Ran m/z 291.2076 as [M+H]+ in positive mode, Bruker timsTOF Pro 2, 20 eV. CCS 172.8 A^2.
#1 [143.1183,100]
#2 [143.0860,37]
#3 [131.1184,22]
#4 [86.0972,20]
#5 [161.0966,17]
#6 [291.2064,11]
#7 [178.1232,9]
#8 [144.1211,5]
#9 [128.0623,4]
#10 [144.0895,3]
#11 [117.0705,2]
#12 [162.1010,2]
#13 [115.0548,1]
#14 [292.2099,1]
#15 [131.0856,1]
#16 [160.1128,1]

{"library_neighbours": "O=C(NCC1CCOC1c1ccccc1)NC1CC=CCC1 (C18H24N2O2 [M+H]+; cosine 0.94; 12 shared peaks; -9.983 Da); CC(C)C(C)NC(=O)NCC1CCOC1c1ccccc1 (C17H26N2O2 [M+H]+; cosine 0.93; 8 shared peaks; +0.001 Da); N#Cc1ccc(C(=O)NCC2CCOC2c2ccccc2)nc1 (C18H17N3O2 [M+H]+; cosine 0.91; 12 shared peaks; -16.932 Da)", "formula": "C17H26N2O2", "groups": "urea, benzene ring", "smiles": "CCC(CC)NC(=O)NCC1CCOC1c1ccccc1"}
